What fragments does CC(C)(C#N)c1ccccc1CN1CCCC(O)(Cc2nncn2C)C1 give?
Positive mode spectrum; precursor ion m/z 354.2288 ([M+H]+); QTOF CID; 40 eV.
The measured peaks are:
-----
98.071 [11] (C4H8N3+)
131.085 [11] (C10H11+)
143.073 [8] (C10H9N+)
158.097 [100] (C11H12N+)
160.110 [3]
178.122 [3]
253.171 [33] (C17H21N2+)
257.165 [32] (C16H21N2O+)
336.220 [3] (C20H26N5+)
-----
